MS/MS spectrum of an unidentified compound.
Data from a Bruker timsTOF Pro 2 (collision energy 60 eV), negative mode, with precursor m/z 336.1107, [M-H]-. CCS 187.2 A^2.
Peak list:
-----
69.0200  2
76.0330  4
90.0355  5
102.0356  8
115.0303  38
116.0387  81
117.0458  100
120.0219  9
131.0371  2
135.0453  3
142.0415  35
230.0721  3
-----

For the [M-H]- case the neutral comes to 336.1107 + 1.0073 = 337.1180 Da.
59 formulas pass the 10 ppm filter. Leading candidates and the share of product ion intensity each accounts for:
C17H15N5O3 +1.4 ppm, 100%
C14H16FN5O4 -1.9 ppm, 100%
C11H16N9O2P +4.5 ppm, 100%
Candidate C17H15N5O3 preferred (+1.4 ppm, RDBE 13); candidates such as C14H16FN5O4 achieve the same coverage only with more heteroatom kinds.
Here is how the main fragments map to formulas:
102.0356 C7H4N-, loss of C10H10N4O3
90.0355 C6H4N-, loss of C11H10N4O3
76.0330 C6H4-, loss of C11H10N5O3
Proposed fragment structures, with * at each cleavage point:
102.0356 *NCc1ccc(*)cc1
The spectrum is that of methyl 4-({[3-(1H-1,2,3,4-tetrazol-1-yl)phenyl]formamido}methyl)benzoate, C17H15N5O3, SMILES COC(=O)c1ccc(CNC(=O)c2cccc(-n3cnnn3)c2)cc1.
